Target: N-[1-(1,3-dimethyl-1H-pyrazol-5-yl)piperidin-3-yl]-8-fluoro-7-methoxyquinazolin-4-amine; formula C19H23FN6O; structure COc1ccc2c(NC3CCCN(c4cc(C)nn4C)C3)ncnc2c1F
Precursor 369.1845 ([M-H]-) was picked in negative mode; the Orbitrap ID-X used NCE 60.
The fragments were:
(202.042, 100) (216.058, 91) (157.028, 83) (177.034, 64) (230.073, 36) (189.047, 31) (218.074, 24) (172.052, 21) (110.073, 16) (190.042, 16) (178.042, 15) (192.058, 14) (176.039, 13) (215.050, 12) (95.049, 10) (135.013, 9)
